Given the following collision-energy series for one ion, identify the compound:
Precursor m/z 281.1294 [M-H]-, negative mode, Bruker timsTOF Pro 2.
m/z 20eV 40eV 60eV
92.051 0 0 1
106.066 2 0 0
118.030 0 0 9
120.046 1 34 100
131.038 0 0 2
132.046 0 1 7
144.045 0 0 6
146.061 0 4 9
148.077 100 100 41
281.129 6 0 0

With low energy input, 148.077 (C9H10NO-) is the prominent product ion; with high energy input, 120.046 (C7H6NO-) is.
Question: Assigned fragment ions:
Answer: 148.077 C9H10NO-, 120.046 C7H6NO-
Question: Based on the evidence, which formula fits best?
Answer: C17H18N2O2
Question: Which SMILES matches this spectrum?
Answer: CC(C(=O)N1CCCc2cccc(O)c21)c1cccnc1
